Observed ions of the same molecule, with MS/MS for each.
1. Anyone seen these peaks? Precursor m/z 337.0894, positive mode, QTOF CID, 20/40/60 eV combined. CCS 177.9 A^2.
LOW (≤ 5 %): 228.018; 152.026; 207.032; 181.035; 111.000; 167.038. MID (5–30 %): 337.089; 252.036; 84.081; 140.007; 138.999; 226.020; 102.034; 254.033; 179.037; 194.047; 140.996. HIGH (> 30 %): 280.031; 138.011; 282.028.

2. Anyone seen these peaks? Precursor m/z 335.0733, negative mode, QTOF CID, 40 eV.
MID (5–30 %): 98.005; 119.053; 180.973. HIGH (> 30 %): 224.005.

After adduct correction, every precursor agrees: 336.0821 from 337.0894 as [M+H]+, 336.0806 from 335.0733 as [M-H]-.
Q: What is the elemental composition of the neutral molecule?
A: C15H17ClN4OS
Q: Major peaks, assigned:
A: from the [M-H]- precursor, 224.005 C9H7ClN3S-
Q: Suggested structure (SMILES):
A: n1nc(SC(C)C(=O)NC2CC2)n(C)c1-c1ccccc1Cl
